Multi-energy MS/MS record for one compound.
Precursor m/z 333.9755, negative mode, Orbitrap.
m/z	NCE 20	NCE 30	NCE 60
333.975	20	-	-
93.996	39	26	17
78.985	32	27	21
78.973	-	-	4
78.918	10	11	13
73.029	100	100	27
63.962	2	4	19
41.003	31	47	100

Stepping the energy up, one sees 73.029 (C3H5O2-) lose its lead to 41.003 (C2HO-).
Adduct: [M-H]-
Fragments: 93.996 CH4NO2S-, 78.985 CH3O2S-, 78.918 Br-, 73.029 C3H5O2-, 63.962 O2S-, 41.003 C2HO-
Formula: C11H14BrNO4S
Smiles: COC(=O)CC(NS(C)(=O)=O)c1ccc(Br)cc1
